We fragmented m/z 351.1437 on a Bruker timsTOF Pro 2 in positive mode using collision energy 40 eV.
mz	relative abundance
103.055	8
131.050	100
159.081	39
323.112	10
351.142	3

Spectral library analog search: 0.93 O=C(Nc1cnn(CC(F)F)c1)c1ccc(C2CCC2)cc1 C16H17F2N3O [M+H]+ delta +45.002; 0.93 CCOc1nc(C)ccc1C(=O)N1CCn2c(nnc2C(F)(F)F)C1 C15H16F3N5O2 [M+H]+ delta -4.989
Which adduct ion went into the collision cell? [M+H]+
Possible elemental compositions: C17H17F3N4O (+2.8 ppm), C14H18N6O5 (+7.3 ppm), C12H20F2N6O2S (+7.9 ppm); 74 CHNOPSFCl formulas within 10 ppm
Chemical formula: C17H17F3N4O
Candidate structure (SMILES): O=C(c1ccc(C2CCC2)cc1)N1CCn2c(nnc2C(F)(F)F)C1
